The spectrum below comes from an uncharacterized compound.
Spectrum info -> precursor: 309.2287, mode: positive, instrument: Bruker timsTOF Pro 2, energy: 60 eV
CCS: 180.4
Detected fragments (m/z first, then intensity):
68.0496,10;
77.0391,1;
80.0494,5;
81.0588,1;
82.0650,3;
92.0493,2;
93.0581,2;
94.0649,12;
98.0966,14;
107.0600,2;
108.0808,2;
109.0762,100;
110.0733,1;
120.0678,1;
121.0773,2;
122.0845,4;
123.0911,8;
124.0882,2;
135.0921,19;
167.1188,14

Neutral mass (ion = [M+H]+): 309.2287 - 1.0073 = 308.2214 Da.
Against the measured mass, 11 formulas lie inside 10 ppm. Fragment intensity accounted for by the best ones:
C16H28N4O2 +0.6 ppm, 100%
C9H28N10S -1.6 ppm, 21%
C13H29FN4O3 -3.1 ppm, 17%
C9H25FN10O +5.6 ppm, 20%
C12H24N10 +9.4 ppm, 92%
m/z 167.1188 is explained by C16H28N4O2 as C9H15N2O+; no subformula of C12H24N10 matches it.
Chosen: C16H28N4O2. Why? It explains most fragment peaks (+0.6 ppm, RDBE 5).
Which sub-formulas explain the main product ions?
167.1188 C9H15N2O+, loss of C7H14N2O
135.0921 C8H11N2+, loss of C8H18N2O2
109.0762 C6H9N2+, loss of C10H20N2O2
98.0966 C6H12N+, loss of C10H17N3O2
94.0649 C6H8N+, loss of C10H21N3O2
ID: COCCn1nc(C)c(CNC(=O)CN2CCC(C)C2)c1C  FORMULA: C16H28N4O2
